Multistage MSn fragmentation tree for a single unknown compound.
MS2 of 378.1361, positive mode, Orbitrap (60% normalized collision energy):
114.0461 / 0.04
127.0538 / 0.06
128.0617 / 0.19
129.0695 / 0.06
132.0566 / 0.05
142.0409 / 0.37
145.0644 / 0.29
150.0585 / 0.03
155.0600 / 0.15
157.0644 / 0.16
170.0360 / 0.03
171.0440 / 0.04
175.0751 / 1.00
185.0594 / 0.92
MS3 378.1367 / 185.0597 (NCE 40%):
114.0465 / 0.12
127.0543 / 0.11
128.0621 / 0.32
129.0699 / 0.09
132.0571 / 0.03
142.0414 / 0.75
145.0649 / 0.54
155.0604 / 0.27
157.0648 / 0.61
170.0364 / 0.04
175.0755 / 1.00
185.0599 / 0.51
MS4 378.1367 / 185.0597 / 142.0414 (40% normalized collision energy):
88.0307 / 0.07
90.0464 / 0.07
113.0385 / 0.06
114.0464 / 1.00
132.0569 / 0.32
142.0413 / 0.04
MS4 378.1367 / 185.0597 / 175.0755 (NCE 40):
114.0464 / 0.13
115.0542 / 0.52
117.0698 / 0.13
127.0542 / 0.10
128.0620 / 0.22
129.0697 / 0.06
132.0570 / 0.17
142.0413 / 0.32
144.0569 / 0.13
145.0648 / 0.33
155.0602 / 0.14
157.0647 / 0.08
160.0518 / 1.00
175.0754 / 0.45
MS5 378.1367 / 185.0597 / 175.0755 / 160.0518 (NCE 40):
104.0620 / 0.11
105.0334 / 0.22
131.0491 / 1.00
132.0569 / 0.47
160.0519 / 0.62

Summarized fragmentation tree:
C20H17FN5O2+, minus C8H8FN5 gives C12H9O2+, minus C2H3O gives C10H6O+
{"adduct": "[M+H]+", "formula": "C20H16FN5O2", "smiles": "COc1ccc(C(=O)Nc2ccc(F)c(-n3nnnc3C)c2)c2ccccc12"}
